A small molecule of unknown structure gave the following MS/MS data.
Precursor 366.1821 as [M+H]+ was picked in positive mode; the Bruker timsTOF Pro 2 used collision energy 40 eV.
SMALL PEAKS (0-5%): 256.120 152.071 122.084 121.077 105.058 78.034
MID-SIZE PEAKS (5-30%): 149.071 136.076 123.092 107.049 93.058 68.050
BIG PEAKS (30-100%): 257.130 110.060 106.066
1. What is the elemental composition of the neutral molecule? C21H23N3O3
2. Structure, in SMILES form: Cc1noc(C)c1COc1ccc(CC(=O)NCCc2cccnc2)cc1
